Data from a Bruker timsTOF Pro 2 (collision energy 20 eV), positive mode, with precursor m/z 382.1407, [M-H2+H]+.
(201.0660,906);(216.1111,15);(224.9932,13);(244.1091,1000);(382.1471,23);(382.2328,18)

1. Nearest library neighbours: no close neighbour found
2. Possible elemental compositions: C13H26F5N3S2 (+0.6 ppm), C20H21N3O5 (+2.5 ppm), C10H19F2N9O5 (+3.5 ppm), C13H18FN9O4 (+6.5 ppm), C24H21N3S (+9.0 ppm); 97 CHNOPSFCl formulas within 10 ppm
3. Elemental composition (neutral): C20H21N3O5
4. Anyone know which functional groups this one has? amide; lactam; aniline nitrogen; benzene ring
5. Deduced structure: CC1C(=O)Nc2cc(C(=O)NCCOc3ccc4c(c3)OCO4)ccc2N1C
